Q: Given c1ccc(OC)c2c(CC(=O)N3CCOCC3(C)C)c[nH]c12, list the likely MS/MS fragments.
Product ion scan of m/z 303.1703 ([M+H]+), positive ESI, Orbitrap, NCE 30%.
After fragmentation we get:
major (above 30% of base peak): 160.0756	116.1069
moderate (5-30%): 231.1129	44.0495
minor (below 5%): 303.1703	214.1228
